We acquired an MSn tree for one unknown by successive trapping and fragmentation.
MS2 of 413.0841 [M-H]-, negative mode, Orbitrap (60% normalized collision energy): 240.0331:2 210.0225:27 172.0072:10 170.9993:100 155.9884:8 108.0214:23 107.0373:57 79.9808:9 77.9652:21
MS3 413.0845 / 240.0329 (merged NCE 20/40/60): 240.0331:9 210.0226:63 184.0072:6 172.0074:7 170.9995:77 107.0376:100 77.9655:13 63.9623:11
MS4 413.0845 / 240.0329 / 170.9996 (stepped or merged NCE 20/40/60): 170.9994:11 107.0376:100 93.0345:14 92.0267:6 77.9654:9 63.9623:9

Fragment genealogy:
C17H21N2O6S2-, minus C7H11NO2S gives C10H10NO4S-, minus C4H5O gives C6H5NO3S-
1. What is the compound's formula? C17H22N2O6S2
2. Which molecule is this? Apratastat
3. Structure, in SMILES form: CC1(C)SCCN(S(=O)(=O)c2ccc(OCC#CCO)cc2)C1C(=O)NO
